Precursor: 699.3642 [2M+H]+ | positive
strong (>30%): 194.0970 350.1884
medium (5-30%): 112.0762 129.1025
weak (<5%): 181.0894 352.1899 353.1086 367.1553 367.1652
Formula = C21H23N3O2
Smiles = NC(=O)C1CCN(C(=O)CNc2ccc3c(c2)Cc2ccccc2-3)CC1
Instrument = Bruker timsTOF Pro 2
Collision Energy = stepped 20/40/60 eV
Ccs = 260.3
